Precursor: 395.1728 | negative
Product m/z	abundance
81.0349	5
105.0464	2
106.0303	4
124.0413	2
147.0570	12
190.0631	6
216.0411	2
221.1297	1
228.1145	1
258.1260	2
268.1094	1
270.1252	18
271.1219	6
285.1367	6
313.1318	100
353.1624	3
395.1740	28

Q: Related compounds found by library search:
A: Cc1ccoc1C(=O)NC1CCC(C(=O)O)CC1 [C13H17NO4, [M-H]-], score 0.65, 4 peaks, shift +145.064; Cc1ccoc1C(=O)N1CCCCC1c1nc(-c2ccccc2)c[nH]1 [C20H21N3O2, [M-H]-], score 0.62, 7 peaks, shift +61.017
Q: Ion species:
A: [M-H]-
Q: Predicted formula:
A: C21H24N4O4
Q: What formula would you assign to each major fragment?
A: 313.1318 C16H17N4O3-; 270.1252 C15H16N3O2-; 147.0570 C8H7N2O-
Q: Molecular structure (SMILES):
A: Cc1ccc(C(=O)NCC2CCN(C(=O)c3cc(-c4ccc(C)o4)n[nH]3)CC2)o1
Q: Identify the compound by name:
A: 5-methyl-N-({1-[3-(5-methylfuran-2-yl)-1H-pyrazole-5-carbonyl]piperidin-4-yl}methyl)furan-2-carboxamide
Q: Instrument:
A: Bruker timsTOF Pro 2
Q: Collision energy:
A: 40 eV
Q: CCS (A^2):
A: 201.2
